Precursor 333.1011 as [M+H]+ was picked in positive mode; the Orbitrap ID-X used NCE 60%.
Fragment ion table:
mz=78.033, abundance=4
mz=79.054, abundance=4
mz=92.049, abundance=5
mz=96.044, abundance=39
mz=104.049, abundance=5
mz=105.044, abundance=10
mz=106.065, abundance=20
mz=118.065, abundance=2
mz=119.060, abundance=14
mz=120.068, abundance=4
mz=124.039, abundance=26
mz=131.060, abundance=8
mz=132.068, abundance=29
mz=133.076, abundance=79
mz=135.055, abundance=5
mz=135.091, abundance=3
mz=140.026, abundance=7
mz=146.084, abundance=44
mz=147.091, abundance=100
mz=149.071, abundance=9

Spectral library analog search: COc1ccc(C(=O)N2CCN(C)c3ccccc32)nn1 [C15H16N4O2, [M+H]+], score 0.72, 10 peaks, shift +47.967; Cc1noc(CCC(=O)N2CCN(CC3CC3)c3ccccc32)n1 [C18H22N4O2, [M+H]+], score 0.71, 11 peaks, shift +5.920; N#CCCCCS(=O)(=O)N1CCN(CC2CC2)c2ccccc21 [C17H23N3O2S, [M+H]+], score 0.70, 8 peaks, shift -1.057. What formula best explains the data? C15H16N4O3S. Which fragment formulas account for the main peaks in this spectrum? 149.071 C8H9N2O+, 147.091 C9H11N2+, 146.084 C9H10N2+, 133.076 C8H9N2+, 132.068 C8H8N2+, 119.060 C7H7N2+, 106.065 C7H8N+, 105.044 C6H5N2+. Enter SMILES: CN1c2ccccc2N(CCNC(=O)c2ccccn2)S1(=O)=O.
